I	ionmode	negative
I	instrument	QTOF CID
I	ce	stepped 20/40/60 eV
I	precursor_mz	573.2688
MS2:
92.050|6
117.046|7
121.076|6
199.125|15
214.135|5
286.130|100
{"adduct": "[2M-H]-", "formula": "C14H17N5O2", "precursor_ion": "C28H33N10O4-", "smiles": "O=C(O)C1(NCc2nnnn2-c2ccccc2)CCCC1"}
